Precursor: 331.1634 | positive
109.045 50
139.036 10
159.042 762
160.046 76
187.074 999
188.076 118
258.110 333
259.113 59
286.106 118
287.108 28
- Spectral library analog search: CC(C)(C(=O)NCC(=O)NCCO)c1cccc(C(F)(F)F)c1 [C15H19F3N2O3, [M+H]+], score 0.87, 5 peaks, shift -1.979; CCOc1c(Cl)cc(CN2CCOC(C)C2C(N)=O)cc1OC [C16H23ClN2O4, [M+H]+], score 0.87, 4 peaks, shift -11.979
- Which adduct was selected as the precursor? [M+H]+
- Mass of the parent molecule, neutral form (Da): 330.1555
- Suggest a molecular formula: C16H21F3N2O2
- What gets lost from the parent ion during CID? C2H7N (dimethylamine or ethylamine) to 286.106
- Inferred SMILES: CC(NC(=O)C(C)(C)c1cccc(C(F)(F)F)c1)C(=O)N(C)C
- Instrument: Bruker timsTOF Pro 2
- Collision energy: stepped 20/40/60 eV
- CCS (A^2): 174.8
